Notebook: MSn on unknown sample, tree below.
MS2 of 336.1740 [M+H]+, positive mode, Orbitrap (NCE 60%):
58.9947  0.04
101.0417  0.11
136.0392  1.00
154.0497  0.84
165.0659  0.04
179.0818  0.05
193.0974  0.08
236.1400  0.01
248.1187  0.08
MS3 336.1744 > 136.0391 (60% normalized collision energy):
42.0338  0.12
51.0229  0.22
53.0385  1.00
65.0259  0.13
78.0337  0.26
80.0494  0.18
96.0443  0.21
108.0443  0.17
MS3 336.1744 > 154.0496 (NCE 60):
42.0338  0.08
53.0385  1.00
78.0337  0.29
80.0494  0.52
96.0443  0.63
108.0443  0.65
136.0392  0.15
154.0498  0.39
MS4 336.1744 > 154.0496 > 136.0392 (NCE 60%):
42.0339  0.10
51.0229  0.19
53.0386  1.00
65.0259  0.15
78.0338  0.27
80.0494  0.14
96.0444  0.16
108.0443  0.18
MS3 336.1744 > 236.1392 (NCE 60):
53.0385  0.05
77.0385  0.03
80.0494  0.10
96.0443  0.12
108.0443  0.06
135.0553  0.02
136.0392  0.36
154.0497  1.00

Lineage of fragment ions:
C17H26N3O2S+ -(C10H20N2S)-> C7H6NO2+
C17H26N3O2S+ -(C5H8S)-> C12H18N3O2+
formula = C17H25N3O2S
smiles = Cn1cccc(C(=O)N2CCCN(C3CCSCC3)CC2)c1=O
